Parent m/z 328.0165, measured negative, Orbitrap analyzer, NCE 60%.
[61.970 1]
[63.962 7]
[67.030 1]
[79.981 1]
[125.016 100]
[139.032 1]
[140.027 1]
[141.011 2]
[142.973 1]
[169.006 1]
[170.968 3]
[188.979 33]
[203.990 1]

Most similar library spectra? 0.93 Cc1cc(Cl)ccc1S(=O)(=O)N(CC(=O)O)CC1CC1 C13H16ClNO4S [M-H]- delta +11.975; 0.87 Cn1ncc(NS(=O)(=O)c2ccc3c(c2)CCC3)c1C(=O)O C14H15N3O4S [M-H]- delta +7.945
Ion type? [M-H]-
exact_mass_neutral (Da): 329.0237
Neutral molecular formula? C12H12ClN3O4S
Precursor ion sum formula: C12H11ClN3O4S-
Structure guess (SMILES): Cc1cc(Cl)ccc1S(=O)(=O)Nc1cnn(CC(=O)O)c1
